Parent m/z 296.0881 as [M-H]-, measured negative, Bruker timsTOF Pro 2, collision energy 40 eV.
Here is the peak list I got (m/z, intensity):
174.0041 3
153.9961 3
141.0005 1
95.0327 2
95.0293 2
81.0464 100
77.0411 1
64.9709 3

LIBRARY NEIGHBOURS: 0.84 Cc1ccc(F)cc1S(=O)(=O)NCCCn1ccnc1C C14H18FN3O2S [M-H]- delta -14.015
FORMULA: C13H16FN3O2S
SMILES: c1cnc(C)n1CCCNS(=O)(=O)c1ccccc1F
NAME: 2-fluoro-N-[3-(2-methyl-1H-imidazol-1-yl)propyl]benzene-1-sulfonamide
